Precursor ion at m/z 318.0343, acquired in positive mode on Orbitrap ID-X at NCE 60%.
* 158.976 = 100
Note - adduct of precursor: [M+H]+. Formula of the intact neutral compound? C11H13Cl2N5S. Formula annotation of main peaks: 158.976 C7H5Cl2+. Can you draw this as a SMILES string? Cn1nnnc1SCCNCc1c(Cl)cccc1Cl.
